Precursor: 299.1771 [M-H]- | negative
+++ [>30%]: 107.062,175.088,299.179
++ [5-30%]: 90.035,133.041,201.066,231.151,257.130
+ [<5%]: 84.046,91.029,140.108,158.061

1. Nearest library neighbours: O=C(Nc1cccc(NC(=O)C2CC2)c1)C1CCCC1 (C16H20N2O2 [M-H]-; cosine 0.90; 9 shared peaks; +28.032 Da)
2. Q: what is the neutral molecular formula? C18H24N2O2
3. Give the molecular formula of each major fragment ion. 175.088 C10H11N2O-; 133.041 C7H5N2O-; 107.062 C6H7N2-
4. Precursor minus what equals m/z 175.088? C8H12O
5. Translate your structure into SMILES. O=C(CC1CCCCC1)Nc1cccc(NC(=O)C2CC2)c1
6. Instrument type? Bruker timsTOF Pro 2
7. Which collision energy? 40 eV
8. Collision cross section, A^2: 184.2
